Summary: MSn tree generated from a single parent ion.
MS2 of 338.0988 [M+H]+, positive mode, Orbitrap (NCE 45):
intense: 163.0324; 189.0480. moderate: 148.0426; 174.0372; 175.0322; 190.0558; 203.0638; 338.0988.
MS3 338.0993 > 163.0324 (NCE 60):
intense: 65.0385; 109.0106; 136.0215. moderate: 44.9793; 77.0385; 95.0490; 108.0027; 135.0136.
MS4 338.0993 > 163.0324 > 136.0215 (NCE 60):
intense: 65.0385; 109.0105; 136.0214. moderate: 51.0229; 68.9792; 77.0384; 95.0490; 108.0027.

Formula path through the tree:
C15H20N3O2S2+ -(C7H13NO2S)-> C8H7N2S+ -(CHN)-> C7H6NS+
{"formula": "C15H19N3O2S2", "smiles": "CN(CC1CN(c2nc3ccccc3s2)C1)S(=O)(=O)C1CC1", "name": "N-{[1-(1,3-benzothiazol-2-yl)azetidin-3-yl]methyl}-N-methylcyclopropanesulfonamide"}
